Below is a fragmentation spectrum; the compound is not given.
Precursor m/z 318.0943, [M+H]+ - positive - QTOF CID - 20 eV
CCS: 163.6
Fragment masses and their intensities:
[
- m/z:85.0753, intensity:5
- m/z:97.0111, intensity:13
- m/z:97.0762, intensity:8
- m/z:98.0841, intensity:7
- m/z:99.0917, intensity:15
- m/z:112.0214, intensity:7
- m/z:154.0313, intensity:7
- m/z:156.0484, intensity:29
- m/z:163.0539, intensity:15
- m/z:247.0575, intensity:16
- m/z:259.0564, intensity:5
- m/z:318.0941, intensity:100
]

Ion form [M+H]+; neutral M computed as 318.0943 - 1.0073 = 317.0870.
At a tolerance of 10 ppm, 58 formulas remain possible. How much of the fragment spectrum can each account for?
C10H13F2N7OS 0.0 ppm, 100%
C12H19N3O3S2 +0.8 ppm, 100%
C7H11F4N7O3 +3.4 ppm, 100%
C13H12FN7S +3.6 ppm, 100%
Fragment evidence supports C12H19N3O3S2 and C7H11F4N7O3 equally; accepted formula C12H19N3O3S2 at +0.8 ppm with RDBE 5.
The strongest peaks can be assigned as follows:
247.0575 C9H15N2O2S2+, loss of C3H5NO
163.0539 C5H11N2O2S+, loss of C7H9NOS
156.0484 C7H10NOS+, loss of C5H10N2O2S
99.0917 C5H11N2+, loss of C7H9NO3S2
97.0111 C5H5S+, loss of C7H15N3O3S
Record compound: N-({5-[(3-methylpiperazin-1-yl)sulfonyl]thiophen-2-yl}methyl)acetamide [C12H19N3O3S2] CC(=O)NCc1ccc(S(=O)(=O)N2CCNC(C)C2)s1
